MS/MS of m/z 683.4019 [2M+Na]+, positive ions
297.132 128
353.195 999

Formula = C18H26N4O2
Groups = amide; methoxy; benzene ring
Smiles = COc1ccc(CC(C)CNC(=O)c2cn(C(C)(C)C)nn2)cc1
Instrument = Bruker timsTOF Pro 2
Collision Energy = 20/40/60 eV combined
Ccs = 273.7
